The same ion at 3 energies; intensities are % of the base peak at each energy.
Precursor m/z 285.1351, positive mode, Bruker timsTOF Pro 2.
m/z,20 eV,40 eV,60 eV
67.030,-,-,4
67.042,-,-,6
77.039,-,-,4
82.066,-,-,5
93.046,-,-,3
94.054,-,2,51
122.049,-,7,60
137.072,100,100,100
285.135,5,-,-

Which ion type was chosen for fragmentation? [M+H]+
Which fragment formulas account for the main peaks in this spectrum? 137.072 C7H9N2O+; 122.049 C6H6N2O+; 94.054 C5H6N2+
From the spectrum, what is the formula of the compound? C15H16N4O2
Candidate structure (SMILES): CC(C)c1cc(C(=O)N2CC(=O)Nc3ccccc32)n[nH]1
